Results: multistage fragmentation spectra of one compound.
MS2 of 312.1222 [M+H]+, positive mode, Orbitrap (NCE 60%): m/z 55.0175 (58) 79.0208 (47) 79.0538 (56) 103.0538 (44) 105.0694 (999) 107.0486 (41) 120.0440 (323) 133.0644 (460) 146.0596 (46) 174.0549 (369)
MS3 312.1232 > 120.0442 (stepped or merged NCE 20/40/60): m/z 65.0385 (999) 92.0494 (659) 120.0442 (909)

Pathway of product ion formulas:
C18H18NO4+ -(C11H12O3)-> C7H6NO+
{"formula": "C18H17NO4", "class": "Benzene and substituted derivatives", "smiles": "COC(=O)c1ccccc1NC(=O)C1COc2ccccc2C1"}
